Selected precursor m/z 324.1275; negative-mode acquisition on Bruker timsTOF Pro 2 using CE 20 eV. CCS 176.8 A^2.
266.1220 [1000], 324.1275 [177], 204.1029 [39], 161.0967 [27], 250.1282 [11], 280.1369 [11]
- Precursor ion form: [M-H]-
- What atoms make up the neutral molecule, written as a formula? C16H23NO4S
- What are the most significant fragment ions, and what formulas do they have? 266.1220 C14H20NO2S-; 204.1029 C12H14NO2-
- Identify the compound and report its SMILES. CCSC(C(=O)Nc1ccc(OCC(=O)O)cc1C)C(C)C
